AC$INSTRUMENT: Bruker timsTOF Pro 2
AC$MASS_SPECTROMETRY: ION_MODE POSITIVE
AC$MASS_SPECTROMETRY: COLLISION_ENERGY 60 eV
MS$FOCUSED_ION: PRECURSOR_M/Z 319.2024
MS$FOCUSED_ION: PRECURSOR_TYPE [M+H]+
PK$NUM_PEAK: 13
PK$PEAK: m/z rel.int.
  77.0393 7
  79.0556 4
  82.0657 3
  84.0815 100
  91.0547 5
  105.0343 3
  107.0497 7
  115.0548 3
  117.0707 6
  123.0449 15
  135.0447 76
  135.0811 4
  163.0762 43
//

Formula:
C18H26N2O3
Which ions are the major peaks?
163.0762 C10H11O2+, 135.0447 C8H7O2+, 123.0449 C7H7O2+, 84.0815 C5H10N+, 77.0393 C6H5+
Anyone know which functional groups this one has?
amide, secondary amine, benzene ring, piperidine
Enter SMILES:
N1(C(=O)CCc2ccc3c(c2)OCCCO3)CCCC(NC)C1
